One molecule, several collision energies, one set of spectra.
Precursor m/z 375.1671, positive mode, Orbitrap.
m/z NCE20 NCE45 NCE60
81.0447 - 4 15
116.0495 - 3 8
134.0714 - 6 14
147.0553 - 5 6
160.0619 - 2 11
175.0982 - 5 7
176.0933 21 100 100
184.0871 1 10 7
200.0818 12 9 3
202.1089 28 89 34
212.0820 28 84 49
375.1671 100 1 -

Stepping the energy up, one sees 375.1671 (C19H19N8O+) lose its lead to 176.0933 (C8H10N5+).
1. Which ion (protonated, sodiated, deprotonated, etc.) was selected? [M+H]+
2. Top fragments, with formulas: 212.0820 C12H10N3O+, 202.1089 C10H12N5+, 200.0818 C11H10N3O+, 184.0871 C11H10N3+, 176.0933 C8H10N5+, 160.0619 C7H6N5+, 134.0714 C7H8N3+, 81.0447 C4H5N2+
3. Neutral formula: C19H18N8O
4. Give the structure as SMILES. Cc1nc2ncnn2c(N2CC(n3nc(-c4ccncc4)ccc3=O)C2)c1C
